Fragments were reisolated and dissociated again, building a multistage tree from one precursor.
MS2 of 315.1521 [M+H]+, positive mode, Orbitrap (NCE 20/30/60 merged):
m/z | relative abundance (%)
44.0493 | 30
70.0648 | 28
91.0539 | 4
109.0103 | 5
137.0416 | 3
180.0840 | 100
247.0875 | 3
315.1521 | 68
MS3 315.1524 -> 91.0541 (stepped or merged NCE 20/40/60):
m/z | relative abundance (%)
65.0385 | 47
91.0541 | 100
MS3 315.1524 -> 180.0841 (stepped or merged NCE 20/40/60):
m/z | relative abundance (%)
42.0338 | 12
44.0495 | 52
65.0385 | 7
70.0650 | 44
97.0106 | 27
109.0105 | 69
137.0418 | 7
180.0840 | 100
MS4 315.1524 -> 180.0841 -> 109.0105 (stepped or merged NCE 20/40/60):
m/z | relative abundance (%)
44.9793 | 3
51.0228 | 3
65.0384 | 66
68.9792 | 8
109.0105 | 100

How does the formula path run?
C18H23N2OS+ -(C11H16N2OS)-> C7H7+
C18H23N2OS+ -(C8H9NO)-> C10H14NS+ -(C4H9N)-> C6H5S+
{"formula": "C18H22N2OS", "smiles": "O=C(CN1CCC(c2cccs2)CC1)NCc1ccccc1"}
